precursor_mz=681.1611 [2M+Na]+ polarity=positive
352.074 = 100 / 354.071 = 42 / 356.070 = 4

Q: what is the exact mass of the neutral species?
329.0852
Neutral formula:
C15H20ClNO3S
Parent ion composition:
C30H40Cl2N2NaO6S2+
Instrument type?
Bruker timsTOF Pro 2
Energy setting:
20/40/60 eV combined
Collision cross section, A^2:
235.2
